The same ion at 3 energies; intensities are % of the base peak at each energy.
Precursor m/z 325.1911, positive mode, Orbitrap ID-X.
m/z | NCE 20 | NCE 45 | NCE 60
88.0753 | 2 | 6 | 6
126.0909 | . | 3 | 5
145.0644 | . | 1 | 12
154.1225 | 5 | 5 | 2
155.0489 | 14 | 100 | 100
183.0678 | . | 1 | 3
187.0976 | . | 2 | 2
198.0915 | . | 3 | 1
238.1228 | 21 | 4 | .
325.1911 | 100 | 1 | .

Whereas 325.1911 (C20H25N2O2+) is the most intense fragment under gentle conditions, 155.0489 (C11H7O+) prevails under harsh ones.
What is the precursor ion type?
[M+H]+
Assigned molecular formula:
C20H24N2O2
SMILES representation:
O=C(NCC1(N2CCOCC2)CCC1)c1cccc2ccccc12
